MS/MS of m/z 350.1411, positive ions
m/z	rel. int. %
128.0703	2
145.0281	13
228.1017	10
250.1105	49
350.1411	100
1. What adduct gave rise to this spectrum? [M+H]+
2. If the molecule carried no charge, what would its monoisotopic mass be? 349.1348
3. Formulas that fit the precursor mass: C11H18ClF2N9 (-1.0 ppm), C10H19N7O7 (-2.2 ppm), C18H23NO4S (-2.7 ppm); 34 CHNOPSFCl formulas within 5 ppm
4. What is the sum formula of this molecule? C18H23NO4S
5. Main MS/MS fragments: 228.1017 C14H14NO2+; 145.0281 C9H5O2+
6. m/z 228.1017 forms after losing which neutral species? C4H10O2S
7. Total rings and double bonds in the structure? 8
8. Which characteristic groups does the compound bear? amide; sulfone; benzene ring; piperidine; furan
9. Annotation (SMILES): CC(C)CS(=O)(=O)C1CCCN(C(=O)c2cc3ccccc3o2)C1
10. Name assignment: 1-(1-benzofuran-2-carbonyl)-3-(2-methylpropanesulfonyl)piperidine
11. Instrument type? Orbitrap ID-X
12. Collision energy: NCE 20%
